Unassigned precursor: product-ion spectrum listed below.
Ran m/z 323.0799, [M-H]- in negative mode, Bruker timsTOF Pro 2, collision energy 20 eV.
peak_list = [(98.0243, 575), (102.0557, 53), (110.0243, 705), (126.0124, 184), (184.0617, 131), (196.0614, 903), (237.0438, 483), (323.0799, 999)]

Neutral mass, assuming [M-H]-: 323.0799 + 1.0073 = 324.0872 Da.
Taking C15H17ClN2O4 from the 74 candidates at 10 ppm (-1.6 ppm error, RDBE 8).
Observed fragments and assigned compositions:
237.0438 C11H10ClN2O2-, loss of C4H6O2
196.0614 C9H10NO4-, loss of C6H6ClN
184.0617 C8H10NO4-, loss of C7H6ClN
126.0124 C6H5ClN-, loss of C9H11NO4
110.0243 C5H4NO2-, loss of C10H12ClNO2
102.0557 C4H8NO2-, loss of C11H8ClNO2
98.0243 C4H4NO2-, loss of C11H12ClNO2
Cleaved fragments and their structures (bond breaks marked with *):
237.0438 *NC(=O)C1CC(=O)N(c2ccccc2Cl)C1
196.0614 *CC(CC(*)=O)C(=O)NCC(C)C(=O)O
184.0617 *C(=O)CC(*)C(=O)NCC(C)C(=O)O
126.0124 *N(*)c1ccccc1Cl
Note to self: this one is c1cccc(Cl)c1N1CC(C(=O)NCC(C)C(=O)O)CC1=O, C15H17ClN2O4.
